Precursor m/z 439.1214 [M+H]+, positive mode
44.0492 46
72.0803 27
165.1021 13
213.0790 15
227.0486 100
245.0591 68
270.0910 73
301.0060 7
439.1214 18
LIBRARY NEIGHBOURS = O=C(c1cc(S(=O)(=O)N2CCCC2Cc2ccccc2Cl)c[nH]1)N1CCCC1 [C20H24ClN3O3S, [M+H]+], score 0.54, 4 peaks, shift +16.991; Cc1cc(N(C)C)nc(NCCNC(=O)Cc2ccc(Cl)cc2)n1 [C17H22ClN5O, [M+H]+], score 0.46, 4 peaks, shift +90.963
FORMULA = C19H23ClN4O4S
PRECURSOR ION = C19H24ClN4O4S+
SMILES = Cc1ccc(Cl)cc1NC(=O)CN(C)S(=O)(=O)c1c[nH]c(C(=O)N2CCCC2)c1
NAME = N-(5-CHLORO-2-METHYLPHENYL)-2-[N-METHYL5-(PYRROLIDINE-1-CARBONYL)-1H-PYRROLE-3-SULFONAMIDO]ACETAMIDE
INSTRUMENT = Orbitrap ID-X
COLLISION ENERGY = 20% (normalized)
